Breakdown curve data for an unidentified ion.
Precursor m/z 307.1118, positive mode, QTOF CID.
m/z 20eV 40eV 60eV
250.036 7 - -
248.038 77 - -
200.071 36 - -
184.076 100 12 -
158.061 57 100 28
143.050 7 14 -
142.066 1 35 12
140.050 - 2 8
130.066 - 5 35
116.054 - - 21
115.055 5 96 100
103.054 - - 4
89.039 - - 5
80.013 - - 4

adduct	[M+H]+
fragments	248.038 C12H10NO3S+, 184.076 C12H10NO+, 142.066 C10H8N+
formula	C15H18N2O3S
smiles	CCN(C)S(=O)(=O)c1ccc(NC(C)=O)c2ccccc12
